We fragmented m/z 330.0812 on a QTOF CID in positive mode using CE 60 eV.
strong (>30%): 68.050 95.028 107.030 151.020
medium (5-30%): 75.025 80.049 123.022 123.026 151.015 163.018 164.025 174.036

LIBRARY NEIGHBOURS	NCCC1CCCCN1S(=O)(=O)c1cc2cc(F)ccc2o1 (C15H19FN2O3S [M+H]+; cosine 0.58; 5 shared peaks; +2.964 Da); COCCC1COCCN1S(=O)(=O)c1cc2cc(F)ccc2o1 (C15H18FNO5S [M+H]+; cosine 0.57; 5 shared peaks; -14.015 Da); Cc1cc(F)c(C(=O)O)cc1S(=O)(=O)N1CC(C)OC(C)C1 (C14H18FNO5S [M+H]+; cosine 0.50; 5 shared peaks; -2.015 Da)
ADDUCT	[M+H]+
FORMULA	C14H16FNO5S
FRAGMENTS	107.030 C7H4F+, 80.049 C5H6N+, 68.050 C4H6N+
SMILES	COC1CC(CO)N(S(=O)(=O)c2cc3cc(F)ccc3o2)C1
